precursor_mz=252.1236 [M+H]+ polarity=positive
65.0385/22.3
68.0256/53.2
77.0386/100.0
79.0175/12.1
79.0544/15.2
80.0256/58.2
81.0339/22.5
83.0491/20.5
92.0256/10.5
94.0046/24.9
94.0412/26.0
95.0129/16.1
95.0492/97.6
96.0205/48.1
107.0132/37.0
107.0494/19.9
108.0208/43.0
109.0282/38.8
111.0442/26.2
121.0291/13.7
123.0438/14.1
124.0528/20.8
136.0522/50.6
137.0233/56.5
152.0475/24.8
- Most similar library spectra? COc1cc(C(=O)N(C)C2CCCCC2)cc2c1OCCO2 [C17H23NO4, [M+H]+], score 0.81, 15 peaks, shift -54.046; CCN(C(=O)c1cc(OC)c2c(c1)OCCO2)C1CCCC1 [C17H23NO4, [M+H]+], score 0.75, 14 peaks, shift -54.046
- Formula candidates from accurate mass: C13H17NO4 (+2.3 ppm), C14H13N5 (-3.1 ppm), C11H19F2NOS (+3.1 ppm), C8H18ClN5O2 (+5.7 ppm); 9 CHNOPSFCl formulas within 10 ppm
- From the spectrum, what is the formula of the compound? C13H17NO4
- Determine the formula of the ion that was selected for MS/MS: C13H18NO4+
- What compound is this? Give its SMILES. COc1cc(C(=O)NC(C)C)cc2c1OCCO2
- Which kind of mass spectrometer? Bruker timsTOF Pro 2
- CE: 60 eV
- CCS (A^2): 157.5
